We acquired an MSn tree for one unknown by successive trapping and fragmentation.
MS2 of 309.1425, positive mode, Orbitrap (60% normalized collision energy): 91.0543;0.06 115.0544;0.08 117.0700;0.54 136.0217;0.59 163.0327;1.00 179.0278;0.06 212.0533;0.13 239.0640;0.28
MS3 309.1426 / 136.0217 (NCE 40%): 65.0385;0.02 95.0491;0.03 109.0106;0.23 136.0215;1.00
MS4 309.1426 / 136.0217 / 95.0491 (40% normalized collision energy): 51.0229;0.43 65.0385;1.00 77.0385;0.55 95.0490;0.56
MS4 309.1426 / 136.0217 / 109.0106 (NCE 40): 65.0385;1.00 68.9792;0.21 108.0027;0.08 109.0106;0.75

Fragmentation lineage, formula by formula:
C19H21N2S+, minus C12H15N gives C7H6NS+, minus CHN gives C6H5S+
What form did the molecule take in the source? [M+H]+. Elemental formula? C19H20N2S. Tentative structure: CC(C)C1CN2C(=NC1c1ccccc1)Sc1ccccc12.
